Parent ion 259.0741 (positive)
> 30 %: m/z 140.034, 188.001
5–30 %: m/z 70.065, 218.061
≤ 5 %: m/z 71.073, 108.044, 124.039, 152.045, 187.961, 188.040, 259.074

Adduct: [M+H]+
Candidate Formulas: C13H10F4O (+0.2 ppm), C10H14N2O4S (-2.3 ppm), C18H10O2 (-4.9 ppm); 17 CHNOPSFCl formulas within 5 ppm
Formula: C10H14N2O4S
Fragments: 188.001 C6H6NO4S+; 70.065 C4H8N+
Neutral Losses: C4H9N (pyrrolidine) to 188.001
Diagnostic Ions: 70.065 = pyrrolinium (proline/pyrrolidine immonium)
Smiles: Cn1cc(S(=O)(=O)N2CCCC2)cc1C(=O)O
Instrument: Orbitrap ID-X
Collision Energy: 30% (normalized)
